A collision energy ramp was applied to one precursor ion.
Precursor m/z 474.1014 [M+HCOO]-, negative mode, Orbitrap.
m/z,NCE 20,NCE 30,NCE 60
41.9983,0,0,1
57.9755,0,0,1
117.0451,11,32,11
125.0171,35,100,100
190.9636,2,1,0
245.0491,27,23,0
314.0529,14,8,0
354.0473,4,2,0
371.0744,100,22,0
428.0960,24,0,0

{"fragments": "428.0960 C18H18N7O2S2-; 371.0744 C16H15N6OS2-", "formula": "C18H19N7O2S2", "smiles": "CNC(=O)NC(=O)CSc1nnc(CSc2ccc(C)nn2)n1-c1ccccc1"}
